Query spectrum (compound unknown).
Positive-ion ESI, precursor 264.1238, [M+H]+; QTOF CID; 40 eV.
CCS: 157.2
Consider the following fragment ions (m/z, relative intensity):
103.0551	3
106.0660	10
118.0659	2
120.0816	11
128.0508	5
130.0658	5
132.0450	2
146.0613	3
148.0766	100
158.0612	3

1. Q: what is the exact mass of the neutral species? 263.1158
2. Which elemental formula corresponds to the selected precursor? C14H18NO4+
3. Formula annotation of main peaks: 148.0766 C9H10NO+; 120.0816 C8H10N+; 106.0660 C7H8N+
4. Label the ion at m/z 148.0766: C9H10NO+
5. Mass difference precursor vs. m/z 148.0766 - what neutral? C5H8O3
6. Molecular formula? C14H17NO4
7. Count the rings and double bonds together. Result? 7
8. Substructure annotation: carboxylic acid, amide, benzene ring
9. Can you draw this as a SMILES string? O=C(O)CCc1cccc(NC(=O)C2CCOC2)c1
